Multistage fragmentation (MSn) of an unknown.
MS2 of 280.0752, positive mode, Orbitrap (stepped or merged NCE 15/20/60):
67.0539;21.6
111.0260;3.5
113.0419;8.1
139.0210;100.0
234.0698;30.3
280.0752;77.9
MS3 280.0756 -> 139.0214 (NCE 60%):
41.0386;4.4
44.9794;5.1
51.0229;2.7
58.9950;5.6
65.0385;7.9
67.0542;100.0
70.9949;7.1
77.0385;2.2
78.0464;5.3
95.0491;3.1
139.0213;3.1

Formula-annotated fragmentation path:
C12H14N3O3S+ -(C5H7N3O2)-> C7H7OS+
Which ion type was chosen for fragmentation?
[M+H]+
Which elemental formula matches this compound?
C12H13N3O3S
Structure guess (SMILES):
Cc1cc(C(=O)Nc2cnn(CC(=O)O)c2)sc1C
